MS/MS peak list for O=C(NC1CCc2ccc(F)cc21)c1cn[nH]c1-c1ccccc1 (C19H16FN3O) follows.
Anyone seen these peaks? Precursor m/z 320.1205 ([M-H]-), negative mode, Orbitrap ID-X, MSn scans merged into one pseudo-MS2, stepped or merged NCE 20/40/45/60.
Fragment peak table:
#m/z,Int.,assignment
143.0613,1.00,C9H7N2-
320.1203,0.26,C19H15FN3O-
115.0554,0.14,C9H7-
65.0145,0.05,C3HN2-
40.0191,0.05,C2H2N-
184.0513,0.02,C10H6N3O-
